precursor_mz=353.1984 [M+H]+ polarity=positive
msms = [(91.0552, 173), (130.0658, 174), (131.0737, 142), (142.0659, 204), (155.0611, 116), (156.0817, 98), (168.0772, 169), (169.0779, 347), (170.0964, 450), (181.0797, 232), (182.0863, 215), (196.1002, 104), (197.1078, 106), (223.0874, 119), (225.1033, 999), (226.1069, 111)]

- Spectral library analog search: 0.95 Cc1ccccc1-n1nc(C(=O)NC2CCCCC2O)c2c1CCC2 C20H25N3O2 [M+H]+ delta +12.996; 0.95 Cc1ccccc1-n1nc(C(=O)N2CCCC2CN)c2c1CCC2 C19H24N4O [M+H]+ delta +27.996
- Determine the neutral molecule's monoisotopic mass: 352.1899
- Molecular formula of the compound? C20H24N4O2
- Main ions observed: 225.1033 C14H13N2O+, 223.0874 C14H11N2O+, 197.1078 C13H13N2+, 196.1002 C13H12N2+, 182.0863 C12H10N2+, 169.0779 C11H9N2+, 155.0611 C10H7N2+, 91.0552 C7H7+
- Functional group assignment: amide, benzene ring, piperidine, pyrazole
- Give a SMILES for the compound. Cc1ccccc1-n1nc(C(=O)N2CCC(C(N)=O)CC2)c2c1CCC2
- MS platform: Bruker timsTOF Pro 2
- Collision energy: 60 eV
- CCS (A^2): 186.0
